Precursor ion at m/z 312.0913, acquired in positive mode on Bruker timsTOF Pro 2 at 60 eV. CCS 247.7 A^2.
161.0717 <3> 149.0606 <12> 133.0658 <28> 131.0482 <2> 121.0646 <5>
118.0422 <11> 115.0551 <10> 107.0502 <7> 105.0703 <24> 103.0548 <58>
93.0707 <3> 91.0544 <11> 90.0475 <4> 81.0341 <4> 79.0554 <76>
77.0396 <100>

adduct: [M+H]+
candidate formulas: C14H17NO5S (+4.1 ppm), C12H20ClFNO3P (-4.2 ppm), C9H17F4NO4S (+8.3 ppm), C10H19FN3O3PS (-9.2 ppm); 52 CHNOPSFCl formulas within 10 ppm
formula: C14H17NO5S
name: 3-(2-methyl-2,3-dihydro-1-benzofuran-5-sulfonamido)cyclobutane-1-carboxylic acid
smiles: CC1Cc2cc(S(=O)(=O)NC3CC(C(=O)O)C3)ccc2O1
